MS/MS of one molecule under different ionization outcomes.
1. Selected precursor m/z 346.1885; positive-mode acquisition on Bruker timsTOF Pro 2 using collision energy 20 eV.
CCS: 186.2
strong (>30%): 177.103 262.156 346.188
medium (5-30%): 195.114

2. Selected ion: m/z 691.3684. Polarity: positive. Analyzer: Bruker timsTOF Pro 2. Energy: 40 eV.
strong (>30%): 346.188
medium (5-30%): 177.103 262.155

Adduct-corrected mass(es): 345.1812 from 346.1885 as [M+H]+, 345.1806 from 691.3684 as [2M+H]+.
Q: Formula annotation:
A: C17H23N5O3
Q: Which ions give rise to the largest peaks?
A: from the [M+H]+ precursor, 262.156 C14H20N3O2+; 177.103 C10H13N2O+
Q: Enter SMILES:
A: Cc1noc(C2CC(O)CN2C(=O)c2cc(C3CCCCC3)n[nH]2)n1
